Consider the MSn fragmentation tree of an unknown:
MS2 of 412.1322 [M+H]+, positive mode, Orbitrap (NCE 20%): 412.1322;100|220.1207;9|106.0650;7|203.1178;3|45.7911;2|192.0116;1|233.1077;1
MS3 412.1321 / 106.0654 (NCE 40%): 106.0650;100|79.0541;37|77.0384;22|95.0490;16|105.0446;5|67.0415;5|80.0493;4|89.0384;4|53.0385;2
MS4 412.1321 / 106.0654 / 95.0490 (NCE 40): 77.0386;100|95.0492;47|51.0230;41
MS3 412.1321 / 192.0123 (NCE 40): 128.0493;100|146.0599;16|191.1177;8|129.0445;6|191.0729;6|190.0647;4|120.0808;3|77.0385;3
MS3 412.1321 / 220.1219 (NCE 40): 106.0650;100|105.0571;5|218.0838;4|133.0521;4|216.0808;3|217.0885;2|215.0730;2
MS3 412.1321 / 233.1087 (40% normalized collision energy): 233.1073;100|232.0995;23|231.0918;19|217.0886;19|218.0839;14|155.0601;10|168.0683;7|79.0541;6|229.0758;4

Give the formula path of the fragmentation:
C21H22N3O4S+, minus C14H14N2O4S gives C7H8N+
C21H22N3O4S+, minus C12H16N2O2 gives C9H6NO2S+
C21H22N3O4S+, minus C9H6NO2S gives C12H16N2O2+
Question: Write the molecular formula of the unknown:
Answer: C21H21N3O4S
Question: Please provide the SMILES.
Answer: O=C(Cc1ccc(NS(=O)(=O)c2cccc3cccnc23)cc1)N1CCOCC1
